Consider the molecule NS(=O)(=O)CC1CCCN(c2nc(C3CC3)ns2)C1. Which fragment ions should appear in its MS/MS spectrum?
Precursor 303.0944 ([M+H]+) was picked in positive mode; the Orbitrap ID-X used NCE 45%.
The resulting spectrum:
[44.050, 10][C2H6N+] [68.050, 16][C4H6N+] [96.081, 21][C6H10N+] [98.097, 25][C6H12N+] [100.022, 29][C4H6NS+]
[123.092, 22] [127.033, 22][C5H7N2S+] [128.053, 100] [154.043, 14][C6H8N3S+] [155.064, 17]
[162.059, 16][C6H12NO2S+] [168.059, 87][C7H10N3S+] [208.091, 12][C10H14N3S+] [222.107, 32][C11H16N3S+] [236.053, 14]
[303.095, 44][C11H19N4O2S2+]
